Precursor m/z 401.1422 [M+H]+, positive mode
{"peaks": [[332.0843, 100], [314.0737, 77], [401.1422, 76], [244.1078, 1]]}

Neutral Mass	400.1347
Formula	C20H18F2N4O3
Rdbe	13
Name	N-(2,4-DIFLUOROPHENYL)-2-[3-(MORPHOLINE-4-CARBONYL)-1H-INDAZOL-1-YL]ACETAMIDE
Smiles	O=C(Cn1nc(C(=O)N2CCOCC2)c2ccccc21)Nc1ccc(F)cc1F
Instrument	Orbitrap ID-X
Collision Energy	NCE 20
